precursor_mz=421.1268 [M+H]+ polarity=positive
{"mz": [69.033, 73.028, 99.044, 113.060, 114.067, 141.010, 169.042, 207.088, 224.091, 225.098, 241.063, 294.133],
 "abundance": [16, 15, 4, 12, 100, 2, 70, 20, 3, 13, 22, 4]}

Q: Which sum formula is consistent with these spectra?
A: C19H21ClN4O5
Q: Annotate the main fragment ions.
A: 241.063 C12H14ClO3+; 169.042 C9H10ClO+; 114.067 C6H10O2+
Q: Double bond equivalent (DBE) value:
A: 11
Q: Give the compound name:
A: Etofylline clofibrate
Q: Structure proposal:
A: Cn1c(=O)c2c(ncn2CCOC(=O)C(C)(C)Oc2ccc(Cl)cc2)n(C)c1=O
Q: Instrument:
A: Orbitrap ID-X
Q: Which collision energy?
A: NCE 30%
